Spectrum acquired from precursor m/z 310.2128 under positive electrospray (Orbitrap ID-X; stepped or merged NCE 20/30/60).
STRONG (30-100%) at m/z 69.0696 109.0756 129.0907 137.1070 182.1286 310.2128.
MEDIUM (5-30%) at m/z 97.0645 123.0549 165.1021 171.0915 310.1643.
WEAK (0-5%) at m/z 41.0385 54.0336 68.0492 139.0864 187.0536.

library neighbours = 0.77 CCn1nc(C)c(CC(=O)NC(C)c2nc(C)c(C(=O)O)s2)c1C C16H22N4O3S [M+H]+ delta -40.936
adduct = [M+H]+
formula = C16H27N3O3
smiles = n1(CC)nc(C)c(CC(=O)NC(C)(C)CCC(=O)OC)c1C
